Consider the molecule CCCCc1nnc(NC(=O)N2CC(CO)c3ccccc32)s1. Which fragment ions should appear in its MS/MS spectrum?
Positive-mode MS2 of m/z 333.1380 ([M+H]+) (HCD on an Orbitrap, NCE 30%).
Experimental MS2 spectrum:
(46.065,19) "C2H8N+"; (132.044,8) "C8H6NO+"; (132.081,36) "C9H10N+"; (134.060,13) "C8H8NO+"; (135.044,8); (146.060,9) "C9H8NO+"; (148.076,34) "C9H10NO+"; (150.091,75) "C9H12NO+"; (158.074,6) "C6H12N3S+"; (176.071,29) "C10H10NO2+"; (184.054,100) "C7H10N3OS+"; (194.081,11)
